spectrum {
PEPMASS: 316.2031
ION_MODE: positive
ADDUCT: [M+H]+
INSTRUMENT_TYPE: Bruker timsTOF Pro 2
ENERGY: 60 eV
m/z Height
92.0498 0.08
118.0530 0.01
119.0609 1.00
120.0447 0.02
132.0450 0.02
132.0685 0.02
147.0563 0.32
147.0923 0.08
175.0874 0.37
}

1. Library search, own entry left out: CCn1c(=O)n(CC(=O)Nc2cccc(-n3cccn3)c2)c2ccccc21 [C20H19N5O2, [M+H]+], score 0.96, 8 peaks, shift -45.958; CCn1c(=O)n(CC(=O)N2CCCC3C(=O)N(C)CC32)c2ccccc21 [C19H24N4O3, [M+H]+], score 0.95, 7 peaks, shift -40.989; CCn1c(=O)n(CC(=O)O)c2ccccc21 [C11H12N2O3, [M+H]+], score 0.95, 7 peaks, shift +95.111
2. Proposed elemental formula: C18H25N3O2
3. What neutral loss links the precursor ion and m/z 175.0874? C8H15NO
4. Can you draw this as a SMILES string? CCn1c(=O)n(CC(=O)N2CCCC2C(C)C)c2ccccc21
